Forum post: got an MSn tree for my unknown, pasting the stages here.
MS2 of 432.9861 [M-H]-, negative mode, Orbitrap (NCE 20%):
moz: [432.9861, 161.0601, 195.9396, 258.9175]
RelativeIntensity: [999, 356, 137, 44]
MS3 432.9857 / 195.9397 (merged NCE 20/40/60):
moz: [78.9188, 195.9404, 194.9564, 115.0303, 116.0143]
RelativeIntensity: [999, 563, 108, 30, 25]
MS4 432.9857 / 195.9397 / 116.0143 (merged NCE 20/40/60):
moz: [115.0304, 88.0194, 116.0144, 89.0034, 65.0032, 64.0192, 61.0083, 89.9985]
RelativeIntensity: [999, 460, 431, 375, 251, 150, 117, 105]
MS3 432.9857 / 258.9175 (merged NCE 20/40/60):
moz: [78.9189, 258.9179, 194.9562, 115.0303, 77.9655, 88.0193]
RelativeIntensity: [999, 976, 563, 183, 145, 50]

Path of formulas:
C18H14BrN2O4S-, minus C11H10O2 gives C7H4BrN2O2S-
Top-ranked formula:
C18H15BrN2O4S
Output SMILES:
Cc1cc2c(cc1C)C(C(=O)NS(=O)(=O)c1cc(Br)cc(C#N)c1)CO2
